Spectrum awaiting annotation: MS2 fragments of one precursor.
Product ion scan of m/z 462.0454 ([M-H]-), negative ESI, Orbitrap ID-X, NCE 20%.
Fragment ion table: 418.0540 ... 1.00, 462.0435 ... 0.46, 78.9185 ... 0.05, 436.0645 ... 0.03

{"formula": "C23H18BrN3O3", "smiles": "Cc1cc(C=C(C#N)C(=O)Nc2cccc(Br)c2)c(C)n1-c1ccc(C(=O)O)cc1"}
